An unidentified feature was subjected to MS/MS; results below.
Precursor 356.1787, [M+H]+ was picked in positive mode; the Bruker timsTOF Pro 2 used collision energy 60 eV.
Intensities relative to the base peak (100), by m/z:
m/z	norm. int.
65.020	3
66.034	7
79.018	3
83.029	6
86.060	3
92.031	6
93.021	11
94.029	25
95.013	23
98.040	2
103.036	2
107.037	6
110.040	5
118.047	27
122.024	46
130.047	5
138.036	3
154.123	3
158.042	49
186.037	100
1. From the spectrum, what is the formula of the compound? C17H23F2N3O3
2. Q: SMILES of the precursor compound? CC1C(N2CCOCC2)CCN1C(=O)c1ccc(OCC(F)F)nc1
